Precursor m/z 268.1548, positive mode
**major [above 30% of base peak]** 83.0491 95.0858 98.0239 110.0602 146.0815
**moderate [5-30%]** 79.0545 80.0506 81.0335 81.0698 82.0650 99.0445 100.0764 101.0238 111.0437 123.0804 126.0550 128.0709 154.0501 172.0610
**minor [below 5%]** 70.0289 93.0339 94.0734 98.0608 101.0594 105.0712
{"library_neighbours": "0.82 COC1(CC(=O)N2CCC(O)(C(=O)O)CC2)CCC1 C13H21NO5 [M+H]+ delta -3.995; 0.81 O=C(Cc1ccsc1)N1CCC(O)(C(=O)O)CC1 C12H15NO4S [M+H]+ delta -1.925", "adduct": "[M+H]+", "candidate_formulas": "C14H21NO4 (+1.7 ppm), C11H22FNO5 (-2.5 ppm), C12H23F2NOS (+2.6 ppm), C9H22ClN5O2 (+4.9 ppm); 11 CHNOPSFCl formulas within 10 ppm", "formula": "C14H21NO4", "precursor_ion": "C14H22NO4+", "fragments": "146.0815 C6H12NO3+; 110.0602 C6H8NO+; 98.0239 C4H4NO2+; 95.0858 C7H11+; 83.0491 C5H7O+", "smiles": "O=C(CC1=CCCCC1)N1CCC(O)(C(=O)O)CC1", "instrument": "Bruker timsTOF Pro 2", "collision_energy": "40 eV", "ccs": "164.4"}
